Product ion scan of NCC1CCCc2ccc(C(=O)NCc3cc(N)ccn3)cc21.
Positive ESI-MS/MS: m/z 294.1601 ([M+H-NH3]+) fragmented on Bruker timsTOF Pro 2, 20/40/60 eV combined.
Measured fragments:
minor (<5%): m/z 79.0292 122.0719 130.0787 142.0781
intermediate (5-30%): m/z 115.0532 127.0535 141.0704 143.0860 294.1612
dominant (>30%): m/z 128.0622 171.0813
